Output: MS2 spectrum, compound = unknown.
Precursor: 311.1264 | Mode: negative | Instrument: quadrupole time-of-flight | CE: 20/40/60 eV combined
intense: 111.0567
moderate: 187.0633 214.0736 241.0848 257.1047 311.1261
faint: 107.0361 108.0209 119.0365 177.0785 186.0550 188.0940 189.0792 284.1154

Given [M-H]-, one obtains M = 311.1264 + 1.0073 = 312.1337 Da.
Elemental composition C15H16N6O2 (+0.6 ppm, RDBE 11), picked from 39 formulas within 10 ppm.
Top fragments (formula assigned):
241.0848 C11H9N6O-, loss of C4H6O
214.0736 C10H8N5O-, loss of C5H7NO
187.0633 C9H7N4O-, loss of C6H8N2O
177.0785 C8H9N4O-, loss of C7H6N2O
111.0567 C5H7N2O-, loss of C10H8N4O
Our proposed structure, CCCc1nc(Cn2cc(NC(=O)c3ccncc3)cn2)no1, matches the formula C15H16N6O2.
